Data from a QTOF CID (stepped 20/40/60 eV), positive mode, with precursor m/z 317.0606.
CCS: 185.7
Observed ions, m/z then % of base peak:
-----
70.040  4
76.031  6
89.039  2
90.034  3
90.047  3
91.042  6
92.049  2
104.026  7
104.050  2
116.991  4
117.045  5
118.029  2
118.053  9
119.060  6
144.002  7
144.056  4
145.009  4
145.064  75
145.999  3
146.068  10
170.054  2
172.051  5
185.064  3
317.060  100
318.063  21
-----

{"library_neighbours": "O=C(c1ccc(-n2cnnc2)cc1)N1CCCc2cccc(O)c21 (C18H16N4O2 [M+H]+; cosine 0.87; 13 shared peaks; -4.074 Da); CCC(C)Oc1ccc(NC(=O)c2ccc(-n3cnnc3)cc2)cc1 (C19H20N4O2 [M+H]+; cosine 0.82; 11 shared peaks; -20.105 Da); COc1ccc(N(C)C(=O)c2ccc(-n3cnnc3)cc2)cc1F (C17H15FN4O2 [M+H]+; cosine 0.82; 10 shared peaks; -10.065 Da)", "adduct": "[M+H]+", "neutral_mass": "316.0527", "formula": "C15H10ClFN4O", "fragments": "185.064 C12H8FN+, 172.051 C9H6N3O+, 144.002 C6H4ClFN+, 90.034 C6H4N+, 70.040 C2H4N3+", "smiles": "O=C(Nc1ccc(Cl)cc1F)c1ccc(-n2cncn2)cc1"}
